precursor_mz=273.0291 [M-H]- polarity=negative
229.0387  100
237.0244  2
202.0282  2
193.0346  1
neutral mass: 274.0365
formula: C11H6F4N2O2
fragments: 229.0387 C10H5F4N2-
smiles: O=C(O)c1cnn(-c2ccc(F)cc2)c1C(F)(F)F
instrument: Orbitrap ID-X
collision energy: 20% (normalized)
